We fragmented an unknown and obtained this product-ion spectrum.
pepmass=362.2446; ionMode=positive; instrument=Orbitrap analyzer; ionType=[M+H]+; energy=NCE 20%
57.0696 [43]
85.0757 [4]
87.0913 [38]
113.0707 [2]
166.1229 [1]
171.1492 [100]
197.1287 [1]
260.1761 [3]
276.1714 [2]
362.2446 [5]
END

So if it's [M+H]+, the molecule itself is 362.2446 - 1.0073 = 361.2373 Da.
Entry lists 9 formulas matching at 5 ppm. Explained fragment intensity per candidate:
C13H31N9OS +0.3 ppm, 99%
C17H32FN3O4 -1.0 ppm, 99%
C20H31N3O3 +2.2 ppm, 100%
C18H33F2N3S +2.8 ppm, 45%
C15H32ClN7O +4.5 ppm, 98%
The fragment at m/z 260.1761 argues against C13H31N9OS, since only C20H31N3O3 gives a fit, namely C15H22N3O+.
Result: C20H31N3O3 explains the most MS/MS signal at +2.2 ppm, RDBE 7.
Key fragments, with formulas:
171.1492 C9H19N2O+, loss of C11H13NO2
87.0913 C4H11N2+, loss of C16H21NO3
85.0757 C4H9N2+, loss of C16H23NO3
57.0696 C4H9+, loss of C16H23N3O3; butyl cation
Fragment-to-structure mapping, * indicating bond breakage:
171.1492 *N1CCN(C(=O)C(C)(C)C)CC1
87.0913 *N1CCN(*)CC1
85.0757 *N1CCN(*)CC1
57.0696 *C(C)(C)C
So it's COc1cccc(CCCNC(=O)N2CCN(C(=O)C(C)(C)C)CC2)c1, which fits C20H31N3O3.
